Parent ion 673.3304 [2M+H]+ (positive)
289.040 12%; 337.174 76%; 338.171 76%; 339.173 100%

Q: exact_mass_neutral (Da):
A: 336.1605
Q: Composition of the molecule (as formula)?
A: C18H25ClN2O2
Q: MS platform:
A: Bruker timsTOF Pro 2
Q: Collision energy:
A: 20/40/60 eV combined
Q: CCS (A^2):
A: 238.9
